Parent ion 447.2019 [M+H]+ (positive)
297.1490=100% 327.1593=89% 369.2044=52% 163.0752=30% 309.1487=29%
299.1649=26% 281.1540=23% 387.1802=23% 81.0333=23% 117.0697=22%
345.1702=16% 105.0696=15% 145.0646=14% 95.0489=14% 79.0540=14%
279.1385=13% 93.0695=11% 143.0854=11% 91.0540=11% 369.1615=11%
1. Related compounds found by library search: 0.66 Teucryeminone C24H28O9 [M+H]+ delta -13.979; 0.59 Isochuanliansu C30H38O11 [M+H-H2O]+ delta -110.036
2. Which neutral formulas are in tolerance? C24H30O8 (+1.2 ppm), C18H32ClN6O3P (-3.5 ppm), C16H33F2N4O4PS (+4.0 ppm), C13H29F2N8O5P (-4.6 ppm); 92 CHNOPSFCl formulas within 5 ppm
3. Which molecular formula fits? C24H30O8
4. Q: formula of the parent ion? C24H31O8+
5. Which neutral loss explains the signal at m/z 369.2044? CH2O4
6. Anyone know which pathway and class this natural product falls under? Terpenoids / Diterpenoids
7. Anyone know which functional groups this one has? ester; ketone; furan; epoxide
8. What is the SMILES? CC(=O)OCC12C(=O)CC(C)C3(CC(c4ccoc4)OC3OC(C)=O)C1CCCC21CO1
9. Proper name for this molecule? Gnaphalidin
10. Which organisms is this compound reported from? Teucrium gnaphalodes
11. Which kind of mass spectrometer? Orbitrap ID-X
12. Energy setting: NCE 15/20/60 merged
